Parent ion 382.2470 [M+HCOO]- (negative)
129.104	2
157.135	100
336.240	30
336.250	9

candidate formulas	C16H36ClN3O2 (-2.4 ppm), C17H31N5O2 (+3.0 ppm), C14H35N5O2S (-7.0 ppm), C22H31N3 (-8.9 ppm); 9 CHNOPSFCl formulas within 10 ppm
formula	C17H31N5O2
neutral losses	CH2O2 (formic acid from the adduct) to 336.240
smiles	C(=O)(NCc1c(C)nn(CC)c1C)N(CC)CC(=O)NC(C)(C)C
instrument	Bruker timsTOF Pro 2
collision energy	stepped 20/40/60 eV
ccs	193.6
